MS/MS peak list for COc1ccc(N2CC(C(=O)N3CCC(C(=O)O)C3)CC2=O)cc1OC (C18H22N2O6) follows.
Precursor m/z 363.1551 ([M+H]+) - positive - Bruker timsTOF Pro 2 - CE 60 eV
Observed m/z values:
95.0495 7
105.0575 12
121.0289 16
121.0526 7
122.0368 58
122.0607 26
133.0527 9
138.0681 25
150.0557 85
151.0633 62
166.0872 100
